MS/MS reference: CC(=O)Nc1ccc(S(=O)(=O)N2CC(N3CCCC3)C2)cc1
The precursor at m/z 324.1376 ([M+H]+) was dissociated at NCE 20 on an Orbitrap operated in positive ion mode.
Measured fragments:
+++ [> 30 %]: 324.1373 [C15H22N3O3S+]
++ [5–30 %]: 110.0963 [C7H12N+] 98.0963 [C6H12N+] 198.0219 [C8H8NO3S+] 84.0806 [C5H10N+]
+ [≤ 5 %]: 185.0267 253.0640 [C11H13N2O3S+]
